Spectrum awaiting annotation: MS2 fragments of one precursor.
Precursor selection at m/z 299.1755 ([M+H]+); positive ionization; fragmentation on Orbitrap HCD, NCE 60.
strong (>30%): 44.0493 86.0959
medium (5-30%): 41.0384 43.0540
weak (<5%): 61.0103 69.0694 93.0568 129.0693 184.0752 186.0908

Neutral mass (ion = [M+H]+): 299.1755 - 1.0073 = 298.1682 Da.
Elemental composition C18H22N2O2 (+0.3 ppm, RDBE 9), picked from 12 formulas within 5 ppm.
The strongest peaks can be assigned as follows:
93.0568 C6H7N+, loss of C12H16NO2
86.0959 C5H12N+, loss of C13H11NO2; leucine/isoleucine immonium
44.0493 C2H6N+, loss of C16H17NO2
43.0540 C3H7+, loss of C15H16N2O2
41.0384 C3H5+, loss of C15H18N2O2
What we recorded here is (2S)-2-amino-4-methyl-N-(4-phenoxyphenyl)pentanamide, with formula C18H22N2O2 and SMILES CC(C)CC(N)C(=O)Nc1ccc(Oc2ccccc2)cc1.
Stereo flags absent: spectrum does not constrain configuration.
